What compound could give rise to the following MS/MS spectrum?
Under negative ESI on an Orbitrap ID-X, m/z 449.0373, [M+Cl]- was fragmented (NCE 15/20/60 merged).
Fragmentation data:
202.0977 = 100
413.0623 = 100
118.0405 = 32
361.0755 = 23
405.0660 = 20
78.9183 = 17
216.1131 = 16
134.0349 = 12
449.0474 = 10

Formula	C19H19BrN4O2
Smiles	O=C(Cn1c(=O)n(C2CCCC2)c2ncccc21)Nc1ccc(Br)cc1
Name	N-(4-BROMOPHENYL)-2-{3-CYCLOPENTYL-2-OXO-1H,2H,3H-IMIDAZO[4,5-B]PYRIDIN-1-YL}ACETAMIDE
